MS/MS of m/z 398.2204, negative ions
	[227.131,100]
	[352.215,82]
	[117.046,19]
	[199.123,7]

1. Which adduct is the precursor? [M+HCOO]-
2. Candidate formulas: C20H27N5O (+1.8 ppm), C16H32FNO6 (+2.4 ppm), C14H32ClN5O3 (+8.0 ppm); 23 CHNOPSFCl formulas within 10 ppm
3. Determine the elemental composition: C20H27N5O
4. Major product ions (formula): 352.215 C20H26N5O-, 227.131 C13H15N4-, 199.123 C13H15N2-, 117.046 C7H5N2-
5. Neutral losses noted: CH2O2 (formic acid from the adduct) to 352.215
6. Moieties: urea; benzene ring
7. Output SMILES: c12nnc(-c3ccc(NC(=O)NC4CCCCC4)cc3)n1CCCCC2
8. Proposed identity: 3-cyclohexyl-1-(4-{5H,6H,7H,8H,9H-[1,2,4]triazolo[4,3-a]azepin-3-yl}phenyl)urea
9. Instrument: Bruker timsTOF Pro 2
10. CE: 20/40/60 eV combined
11. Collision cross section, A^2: 214.0
